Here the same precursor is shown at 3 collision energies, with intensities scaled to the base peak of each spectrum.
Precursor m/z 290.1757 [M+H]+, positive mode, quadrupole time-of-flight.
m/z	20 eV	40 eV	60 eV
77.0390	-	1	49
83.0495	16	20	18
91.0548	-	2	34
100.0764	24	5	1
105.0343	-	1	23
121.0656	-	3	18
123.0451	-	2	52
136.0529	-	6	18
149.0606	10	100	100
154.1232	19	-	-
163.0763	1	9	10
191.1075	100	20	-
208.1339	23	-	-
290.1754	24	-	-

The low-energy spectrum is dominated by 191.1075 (C12H15O2+), the high-energy spectrum by 149.0606 (C9H9O2+).
FORMULA	C17H23NO3
NAME	N-[2-(2,3-dihydro-1,4-benzodioxin-6-yl)-2-methylpropyl]-2-methylcyclopropane-1-carboxamide
SMILES	C(=O)(NCC(C)(C)c1ccc2c(c1)OCCO2)C1CC1C
